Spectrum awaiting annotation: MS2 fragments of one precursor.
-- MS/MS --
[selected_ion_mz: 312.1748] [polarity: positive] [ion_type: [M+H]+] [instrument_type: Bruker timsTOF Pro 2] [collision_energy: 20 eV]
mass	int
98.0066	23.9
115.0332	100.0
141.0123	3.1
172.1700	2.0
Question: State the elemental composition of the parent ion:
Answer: C15H26N3O2S+
Question: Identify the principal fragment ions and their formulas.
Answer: 141.0123 C5H5N2OS+, 115.0332 C4H7N2S+, 98.0066 C4H4NS+
Question: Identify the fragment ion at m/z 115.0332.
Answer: C4H7N2S+
Question: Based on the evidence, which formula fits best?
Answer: C15H25N3O2S
Question: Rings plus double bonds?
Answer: 5
Question: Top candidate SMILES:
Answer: CCC(CC)C1CC(NC(=O)NCc2cscn2)CCO1
Question: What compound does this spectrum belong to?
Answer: 1-[2-(pentan-3-yl)oxan-4-yl]-3-[(1,3-thiazol-4-yl)methyl]urea
